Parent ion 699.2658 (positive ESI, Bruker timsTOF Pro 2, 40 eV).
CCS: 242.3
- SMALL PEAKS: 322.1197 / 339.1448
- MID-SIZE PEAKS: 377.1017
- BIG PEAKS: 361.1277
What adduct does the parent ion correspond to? [2M+Na]+. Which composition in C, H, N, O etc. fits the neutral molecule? C18H18N4O3. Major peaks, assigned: 361.1277 C18H18N4NaO3+.
